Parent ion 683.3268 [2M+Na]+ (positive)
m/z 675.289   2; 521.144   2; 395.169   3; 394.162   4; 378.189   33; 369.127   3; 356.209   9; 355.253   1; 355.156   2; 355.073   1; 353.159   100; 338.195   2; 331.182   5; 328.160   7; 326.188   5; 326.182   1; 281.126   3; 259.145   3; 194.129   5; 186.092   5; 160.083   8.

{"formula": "C17H22N4O3", "fragments": "353.159 C17H22N4NaO3+, 194.129 C10H16N3O+", "smiles": "C(=O)(Cc1ccco1)NCC1CCC(=O)N(C)C1c1nccn1C", "instrument": "Bruker timsTOF Pro 2", "collision_energy": "stepped 20/40/60 eV", "ccs": "254.2"}
